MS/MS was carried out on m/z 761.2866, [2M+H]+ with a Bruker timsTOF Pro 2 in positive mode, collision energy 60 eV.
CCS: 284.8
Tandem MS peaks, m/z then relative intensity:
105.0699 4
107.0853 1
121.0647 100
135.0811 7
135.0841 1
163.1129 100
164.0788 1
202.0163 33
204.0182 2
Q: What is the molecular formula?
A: C18H24N2O5S
Q: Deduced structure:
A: CCCOc1ccc(CNC(=O)c2cc(S(=O)(=O)NC)oc2C)c(C)c1
